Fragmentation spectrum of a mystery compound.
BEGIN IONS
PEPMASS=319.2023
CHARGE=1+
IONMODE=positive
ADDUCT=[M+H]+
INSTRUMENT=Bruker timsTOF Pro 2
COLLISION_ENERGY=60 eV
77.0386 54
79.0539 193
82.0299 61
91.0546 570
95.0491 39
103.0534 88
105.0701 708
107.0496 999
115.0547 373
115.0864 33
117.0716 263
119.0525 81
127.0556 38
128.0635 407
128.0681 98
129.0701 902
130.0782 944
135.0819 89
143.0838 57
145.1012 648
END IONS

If [M+H]+ is correct, the neutral compound is 319.2023 - 1.0073 = 318.1950 Da.
Within 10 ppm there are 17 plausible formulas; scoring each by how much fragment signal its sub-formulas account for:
C18H26N2O3 +2.1 ppm, 96%
C16H23FN6 -5.7 ppm, 94%
C13H24F2N6O -9.2 ppm, 80%
Only C18H26N2O3 explains m/z 82.0299, assigning it to C4H4NO+; C16H23FN6 does not.
Fragment-based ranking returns C18H26N2O3; error = +2.1 ppm, RDBE = 7.
MS2 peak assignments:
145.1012 C11H13+, loss of C7H14N2O3
130.0782 C10H10+, loss of C8H17N2O3
129.0701 C10H9+, loss of C8H18N2O3
105.0701 C8H9+, loss of C10H18N2O3
91.0546 C7H7+, loss of C11H20N2O3; benzyl/tropylium
Fragment-to-structure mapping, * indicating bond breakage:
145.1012 *C1CC(c2ccccc2C)C1
130.0782 *c1ccccc1C1CC(*)C1
129.0701 *c1ccccc1C1CC(*)C1
105.0701 *C(*)c1ccccc1C
Output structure Cc1ccccc1C1CC(NC(=O)C(CO)NC(=O)C(C)C)C1, formula C18H26N2O3.
